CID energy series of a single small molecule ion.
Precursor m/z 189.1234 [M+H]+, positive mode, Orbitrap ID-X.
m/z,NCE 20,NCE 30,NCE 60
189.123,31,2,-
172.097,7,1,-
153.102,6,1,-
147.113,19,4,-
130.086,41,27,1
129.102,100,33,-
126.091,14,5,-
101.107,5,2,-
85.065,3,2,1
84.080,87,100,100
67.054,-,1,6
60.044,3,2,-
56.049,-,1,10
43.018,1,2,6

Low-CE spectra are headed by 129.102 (C6H13N2O+); high-CE spectra are headed by 84.080 (C5H10N+).
fragments	147.113 C6H15N2O2+, 130.086 C6H12NO2+, 129.102 C6H13N2O+, 126.091 C7H12NO+, 84.080 C5H10N+
formula	C8H16N2O3
class	Carboxylic acids and derivatives
smiles	CC(=O)NC(CCCCN)C(=O)O
